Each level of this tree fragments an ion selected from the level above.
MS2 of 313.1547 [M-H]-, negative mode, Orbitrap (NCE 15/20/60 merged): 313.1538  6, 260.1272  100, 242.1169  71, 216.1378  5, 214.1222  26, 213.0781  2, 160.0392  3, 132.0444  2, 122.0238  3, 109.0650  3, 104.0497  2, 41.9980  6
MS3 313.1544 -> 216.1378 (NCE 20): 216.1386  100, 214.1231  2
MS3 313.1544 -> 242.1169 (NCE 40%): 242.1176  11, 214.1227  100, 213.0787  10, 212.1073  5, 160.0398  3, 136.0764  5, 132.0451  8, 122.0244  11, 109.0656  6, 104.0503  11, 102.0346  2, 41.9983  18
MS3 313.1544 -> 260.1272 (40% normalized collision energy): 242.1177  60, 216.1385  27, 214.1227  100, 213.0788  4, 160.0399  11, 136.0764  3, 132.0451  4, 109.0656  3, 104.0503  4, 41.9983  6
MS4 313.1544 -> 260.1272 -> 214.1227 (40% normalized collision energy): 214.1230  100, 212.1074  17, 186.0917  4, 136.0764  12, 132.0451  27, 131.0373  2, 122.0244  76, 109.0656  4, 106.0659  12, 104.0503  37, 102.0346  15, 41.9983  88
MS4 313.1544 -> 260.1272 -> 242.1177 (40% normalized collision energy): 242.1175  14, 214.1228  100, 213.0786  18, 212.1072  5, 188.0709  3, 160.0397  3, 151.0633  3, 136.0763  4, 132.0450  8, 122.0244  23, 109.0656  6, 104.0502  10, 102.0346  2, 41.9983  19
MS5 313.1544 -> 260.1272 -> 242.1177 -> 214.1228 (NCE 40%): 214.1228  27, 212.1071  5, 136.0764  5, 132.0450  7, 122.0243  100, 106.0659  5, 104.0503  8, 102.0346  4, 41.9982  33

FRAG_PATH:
C18H21N2O3- -(C4H3NO2)-> C14H18NO-
C18H21N2O3- -(C3H5NO)-> C15H16NO2-
C18H21N2O3- -(C3H3N)-> C15H18NO3- -(CH2O2)-> C14H16NO-
C18H21N2O3- -(C3H3N)-> C15H18NO3- -(H2O)-> C15H16NO2- -(CO)-> C14H16NO-
- Which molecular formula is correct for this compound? C18H22N2O3
- Structure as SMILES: N#CCCN(Cc1ccccc1)C(=O)C1CCCCC1C(=O)O
